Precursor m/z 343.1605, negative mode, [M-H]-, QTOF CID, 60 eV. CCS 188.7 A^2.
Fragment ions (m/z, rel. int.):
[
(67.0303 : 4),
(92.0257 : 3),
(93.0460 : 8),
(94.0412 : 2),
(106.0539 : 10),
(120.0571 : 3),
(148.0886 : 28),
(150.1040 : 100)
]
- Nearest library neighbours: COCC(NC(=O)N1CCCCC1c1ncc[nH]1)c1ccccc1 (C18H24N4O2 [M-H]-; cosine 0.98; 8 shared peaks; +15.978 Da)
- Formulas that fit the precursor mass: C18H24N4OS (+2.0 ppm), C17H26ClFN2O2 (+3.2 ppm), C14H30ClFN2O2S (-6.6 ppm), C11H25FN4O7 (-8.6 ppm); 49 CHNOPSFCl formulas within 10 ppm
- What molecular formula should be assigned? C18H24N4OS
- What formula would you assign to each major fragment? 150.1040 C8H12N3-; 148.0886 C8H10N3-; 106.0539 C6H6N2-; 93.0460 C5H5N2-; 67.0303 C3H3N2-
- Structure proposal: CSc1ccc(C(C)NC(=O)N2CCCCC2c2ncc[nH]2)cc1
